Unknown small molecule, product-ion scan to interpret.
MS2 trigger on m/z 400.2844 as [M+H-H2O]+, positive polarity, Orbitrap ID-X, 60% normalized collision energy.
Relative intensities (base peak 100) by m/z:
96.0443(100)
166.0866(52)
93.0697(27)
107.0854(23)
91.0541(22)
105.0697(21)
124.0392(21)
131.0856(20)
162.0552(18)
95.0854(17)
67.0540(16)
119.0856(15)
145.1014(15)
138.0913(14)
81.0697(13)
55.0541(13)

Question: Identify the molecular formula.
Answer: C25H39NO4
Question: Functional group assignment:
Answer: lactam; ketone; alcohol; methoxy
Question: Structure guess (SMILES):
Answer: COC1CC(=O)C23C(=O)NC(CC(C)C)C2C(C)C(C)=CC3C=C(C)CCCC1O
